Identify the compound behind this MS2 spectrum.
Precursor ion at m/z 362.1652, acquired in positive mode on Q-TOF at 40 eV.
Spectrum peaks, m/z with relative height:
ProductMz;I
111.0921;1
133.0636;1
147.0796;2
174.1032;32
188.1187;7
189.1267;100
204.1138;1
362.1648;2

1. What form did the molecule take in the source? [M+H]+
2. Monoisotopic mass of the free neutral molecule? 361.1572
3. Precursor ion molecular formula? C17H24N5O2S+
4. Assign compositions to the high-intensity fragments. 188.1187 C11H14N3+; 174.1032 C10H12N3+
5. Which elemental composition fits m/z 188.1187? C11H14N3+
6. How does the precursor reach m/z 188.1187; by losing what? C6H10N2O2S
7. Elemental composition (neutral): C17H23N5O2S
8. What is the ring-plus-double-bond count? 9
9. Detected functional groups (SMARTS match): aniline nitrogen, sulfonamide, benzene ring, imidazole
10. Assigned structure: CCCn1cnc(S(=O)(=O)Nc2ccc3[nH]c(C(C)(C)C)nc3c2)c1
